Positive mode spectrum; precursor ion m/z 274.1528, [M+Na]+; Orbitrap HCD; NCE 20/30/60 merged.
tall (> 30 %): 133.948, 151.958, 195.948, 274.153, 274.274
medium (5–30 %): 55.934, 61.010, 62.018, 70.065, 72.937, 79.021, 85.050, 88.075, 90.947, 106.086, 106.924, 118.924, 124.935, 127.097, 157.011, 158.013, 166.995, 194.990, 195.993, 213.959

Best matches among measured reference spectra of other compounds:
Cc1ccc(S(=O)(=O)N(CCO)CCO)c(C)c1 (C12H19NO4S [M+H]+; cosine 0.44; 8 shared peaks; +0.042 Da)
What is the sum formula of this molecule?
C13H21N3O2
Write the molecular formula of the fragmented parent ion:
C13H21N3NaO2+
Enter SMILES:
CC(C)n1ccc(C(=O)NCC2CCCCO2)n1
